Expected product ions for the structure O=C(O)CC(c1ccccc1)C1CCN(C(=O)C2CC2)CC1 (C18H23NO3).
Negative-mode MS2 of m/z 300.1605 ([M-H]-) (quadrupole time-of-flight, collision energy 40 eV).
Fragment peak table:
[
m/z 152.109 (I=100.0) "C9H14NO-"
m/z 84.045 (I=52.3) "C4H6NO-"
m/z 159.119 (I=51.2) "C12H15-"
m/z 157.102 (I=25.3) "C12H13-"
m/z 228.141 (I=23.9) "C15H18NO-"
m/z 121.067 (I=15.5) "C8H9O-"
m/z 150.093 (I=15.5) "C9H12NO-"
m/z 103.055 (I=15.2) "C8H7-"
m/z 110.060 (I=14.4) "C6H8NO-"
m/z 123.082 (I=13.8) "C8H11O-"
m/z 136.077 (I=11.8) "C8H10NO-"
m/z 131.087 (I=11.5) "C10H11-"
m/z 148.077 (I=10.8) "C9H10NO-"
m/z 91.055 (I=9.7) "C7H7-"
m/z 254.154 (I=9.2) "C17H20NO-"
m/z 69.035 (I=8.2) "C4H5O-"
]
CCS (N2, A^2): 182.9
